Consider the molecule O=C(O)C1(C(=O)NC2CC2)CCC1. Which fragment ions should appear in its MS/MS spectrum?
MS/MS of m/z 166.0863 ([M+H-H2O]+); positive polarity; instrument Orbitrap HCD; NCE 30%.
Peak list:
<pre>
53.0385 (rel. 5.7)
82.0649 (rel. 2.8)
107.0729 (rel. 2.8)
134.0600 (rel. 2.9)
150.0550 (rel. 5.2)
151.0628 (rel. 100.0)
166.0863 (rel. 26.3)
</pre>
